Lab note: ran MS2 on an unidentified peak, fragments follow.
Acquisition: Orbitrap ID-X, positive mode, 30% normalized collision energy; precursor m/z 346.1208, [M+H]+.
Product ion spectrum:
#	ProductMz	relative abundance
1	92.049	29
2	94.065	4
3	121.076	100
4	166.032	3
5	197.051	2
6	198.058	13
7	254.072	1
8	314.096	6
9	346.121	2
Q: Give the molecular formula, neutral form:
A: C17H19N3O3S
Q: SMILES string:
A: COC(=O)c1c(NC(=O)CNCc2cccnc2)sc2c1CCC2
